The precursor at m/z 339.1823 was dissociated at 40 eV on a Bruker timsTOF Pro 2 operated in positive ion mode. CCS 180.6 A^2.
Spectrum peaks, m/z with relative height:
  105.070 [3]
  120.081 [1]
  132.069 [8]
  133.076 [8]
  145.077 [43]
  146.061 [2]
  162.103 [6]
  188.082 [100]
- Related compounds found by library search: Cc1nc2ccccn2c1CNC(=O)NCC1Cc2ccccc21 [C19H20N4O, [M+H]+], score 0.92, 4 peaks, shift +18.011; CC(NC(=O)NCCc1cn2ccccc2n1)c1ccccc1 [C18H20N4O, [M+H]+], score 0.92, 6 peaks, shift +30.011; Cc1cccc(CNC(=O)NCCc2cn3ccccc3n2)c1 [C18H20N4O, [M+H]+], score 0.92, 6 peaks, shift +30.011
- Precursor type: [M+H]+
- Formula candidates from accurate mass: C19H22N4O2 (+2.2 ppm), C14H28FN2O4P (-6.1 ppm), C13H27ClN4O4 (+8.7 ppm); 38 CHNOPSFCl formulas within 10 ppm
- Based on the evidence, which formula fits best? C19H22N4O2
- Key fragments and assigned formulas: 188.082 C10H10N3O+; 162.103 C9H12N3+; 145.077 C9H9N2+; 133.076 C8H9N2+; 132.069 C8H8N2+
- What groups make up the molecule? methoxy, urea, benzene ring, pyridine, imidazole
- Enter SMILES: C(OC)c1ccccc1CNC(=O)NCCc1cn2ccccc2n1
- Which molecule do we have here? 3-(2-{imidazo[1,2-a]pyridin-2-yl}ethyl)-1-{[2-(methoxymethyl)phenyl]methyl}urea
